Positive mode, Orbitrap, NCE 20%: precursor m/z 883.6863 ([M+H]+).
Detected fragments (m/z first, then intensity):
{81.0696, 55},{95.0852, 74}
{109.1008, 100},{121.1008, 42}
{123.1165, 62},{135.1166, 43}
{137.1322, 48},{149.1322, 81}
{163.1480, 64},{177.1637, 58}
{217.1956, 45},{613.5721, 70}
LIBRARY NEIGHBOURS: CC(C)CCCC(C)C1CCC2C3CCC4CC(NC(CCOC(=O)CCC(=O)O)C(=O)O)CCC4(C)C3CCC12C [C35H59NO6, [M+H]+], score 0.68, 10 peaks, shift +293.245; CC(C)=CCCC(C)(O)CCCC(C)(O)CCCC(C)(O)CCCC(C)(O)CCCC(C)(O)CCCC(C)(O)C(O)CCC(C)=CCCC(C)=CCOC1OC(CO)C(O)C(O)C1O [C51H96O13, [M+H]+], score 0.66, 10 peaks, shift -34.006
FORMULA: C51H94O11
PRECURSOR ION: C51H95O11+
FRAGMENTS: 217.1956 C16H25+; 177.1637 C13H21+; 149.1322 C11H17+; 137.1322 C10H17+; 135.1166 C10H15+; 123.1165 C9H15+; 109.1008 C8H13+; 81.0696 C6H9+
CLASS: Polyterpenoids
GROUPS: alcohol, glycoside, prenyl
SMILES: CC(C)=CCCC(C)(O)CCCC(C)(O)CCCC(C)(O)CCCC(C)(O)CCCC(C)(O)CCCC(C)=CCCC(C)=CCCC(C)=CCOC1OC(CO)C(O)C(O)C1O
